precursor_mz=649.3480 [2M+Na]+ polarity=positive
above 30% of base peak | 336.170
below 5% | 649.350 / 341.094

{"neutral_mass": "313.1790", "formula": "C18H23N3O2", "instrument": "Bruker timsTOF Pro 2", "collision_energy": "20/40/60 eV combined", "ccs": "244.7"}
